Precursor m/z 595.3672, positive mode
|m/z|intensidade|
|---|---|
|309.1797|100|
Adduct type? [2M+Na]+. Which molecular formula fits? C14H26N2O4. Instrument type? Bruker timsTOF Pro 2. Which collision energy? 20 eV. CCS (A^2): 237.5.
